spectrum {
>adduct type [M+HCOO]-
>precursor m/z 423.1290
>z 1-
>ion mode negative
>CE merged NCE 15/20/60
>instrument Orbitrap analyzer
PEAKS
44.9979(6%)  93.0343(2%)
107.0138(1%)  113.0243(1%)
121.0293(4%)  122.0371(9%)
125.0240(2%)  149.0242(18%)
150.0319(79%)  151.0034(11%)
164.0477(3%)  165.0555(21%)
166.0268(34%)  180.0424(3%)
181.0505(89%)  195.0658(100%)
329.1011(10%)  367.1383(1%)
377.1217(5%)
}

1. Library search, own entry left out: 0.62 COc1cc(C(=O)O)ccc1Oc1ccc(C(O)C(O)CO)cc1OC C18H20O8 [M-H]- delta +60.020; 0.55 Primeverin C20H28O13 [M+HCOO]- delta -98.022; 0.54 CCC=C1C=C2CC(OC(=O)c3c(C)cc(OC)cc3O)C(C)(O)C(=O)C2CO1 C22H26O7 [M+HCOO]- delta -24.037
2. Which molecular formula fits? C19H22O8
3. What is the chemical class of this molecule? Lignans, neolignans and related compounds
4. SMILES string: COC(=O)c1ccc(OC(CO)C(O)c2ccc(O)c(OC)c2)c(OC)c1
